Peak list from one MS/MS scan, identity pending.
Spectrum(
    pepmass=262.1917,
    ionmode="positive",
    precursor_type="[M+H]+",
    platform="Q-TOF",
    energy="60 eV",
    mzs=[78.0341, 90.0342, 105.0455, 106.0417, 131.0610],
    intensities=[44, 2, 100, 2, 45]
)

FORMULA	C15H23N3O
SMILES	CC(C)(C)CC(O)CNCc1cn2ccccc2n1
